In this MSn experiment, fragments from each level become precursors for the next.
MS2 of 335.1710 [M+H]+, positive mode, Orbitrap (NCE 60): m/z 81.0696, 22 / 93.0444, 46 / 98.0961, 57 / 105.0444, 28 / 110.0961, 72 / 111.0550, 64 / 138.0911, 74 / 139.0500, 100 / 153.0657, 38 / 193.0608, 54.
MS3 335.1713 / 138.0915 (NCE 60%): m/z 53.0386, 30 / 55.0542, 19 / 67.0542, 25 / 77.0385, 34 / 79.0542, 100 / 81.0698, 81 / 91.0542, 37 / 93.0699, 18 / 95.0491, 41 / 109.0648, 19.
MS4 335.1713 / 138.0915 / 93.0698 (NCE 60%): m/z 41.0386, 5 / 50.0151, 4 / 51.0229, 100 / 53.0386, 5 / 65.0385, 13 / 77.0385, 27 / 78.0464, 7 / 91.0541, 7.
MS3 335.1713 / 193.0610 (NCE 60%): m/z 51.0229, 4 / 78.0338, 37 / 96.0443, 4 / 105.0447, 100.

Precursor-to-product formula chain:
C16H23N4O4+, minus C8H11N3O3 gives C8H12NO+, minus CH3NO gives C7H9+
C16H23N4O4+, minus C7H14N2O gives C9H9N2O3+
Q: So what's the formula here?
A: C16H22N4O4
Q: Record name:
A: methyl 6-{2-[(1-carbamoylcyclohexyl)amino]acetamido}pyridine-2-carboxylate
Q: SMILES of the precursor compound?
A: C(=O)(OC)c1cccc(NC(=O)CNC2(C(N)=O)CCCCC2)n1
